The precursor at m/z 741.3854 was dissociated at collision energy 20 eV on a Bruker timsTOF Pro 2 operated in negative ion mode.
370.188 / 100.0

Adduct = [2M-H]-
Neutral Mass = 371.1957
Formula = C19H25N5O3
